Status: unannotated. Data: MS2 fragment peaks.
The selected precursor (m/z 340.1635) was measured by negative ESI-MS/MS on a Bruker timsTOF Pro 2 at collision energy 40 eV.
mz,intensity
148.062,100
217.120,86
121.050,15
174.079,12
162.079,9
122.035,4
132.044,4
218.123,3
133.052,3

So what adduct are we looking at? [M-H]-. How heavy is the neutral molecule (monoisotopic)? 341.1713. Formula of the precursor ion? C15H18N9O-. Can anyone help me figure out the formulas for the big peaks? 217.120 C10H13N6-, 174.079 C8H8N5-, 162.079 C7H8N5-, 148.062 C6H6N5-, 122.035 C5H4N3O-, 121.050 C5H5N4-. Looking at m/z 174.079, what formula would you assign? C8H8N5-. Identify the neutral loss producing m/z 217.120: C5H5N3O. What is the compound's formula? C15H19N9O. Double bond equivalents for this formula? 11. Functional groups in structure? urea; piperazine; pyrazole; pyrimidine. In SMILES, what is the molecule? Cn1ncc2c(N3CCN(C(=O)NCc4cc[nH]n4)CC3)ncnc21.
